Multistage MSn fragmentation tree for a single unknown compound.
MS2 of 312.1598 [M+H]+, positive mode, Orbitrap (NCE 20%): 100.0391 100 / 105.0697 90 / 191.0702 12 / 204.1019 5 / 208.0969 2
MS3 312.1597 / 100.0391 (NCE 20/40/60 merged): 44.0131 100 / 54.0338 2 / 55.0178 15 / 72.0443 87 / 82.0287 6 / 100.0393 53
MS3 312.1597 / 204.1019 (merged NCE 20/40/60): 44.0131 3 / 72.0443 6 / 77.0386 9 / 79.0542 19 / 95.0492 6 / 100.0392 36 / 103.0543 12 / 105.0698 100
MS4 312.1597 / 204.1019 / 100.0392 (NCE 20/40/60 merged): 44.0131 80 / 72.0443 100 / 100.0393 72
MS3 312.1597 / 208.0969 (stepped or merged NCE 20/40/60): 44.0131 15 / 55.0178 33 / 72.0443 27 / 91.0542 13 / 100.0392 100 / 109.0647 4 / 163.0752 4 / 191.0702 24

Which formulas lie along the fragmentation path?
C19H22NO3+, minus C15H16O gives C4H6NO2+
C19H22NO3+, minus C7H8O gives C12H14NO2+, minus C8H8 gives C4H6NO2+
C19H22NO3+, minus C8H8 gives C11H14NO3+
FORMULA	C19H21NO3
SMILES	Cc1ccc(OC(=O)CCC(=O)NC(C)c2ccccc2)cc1
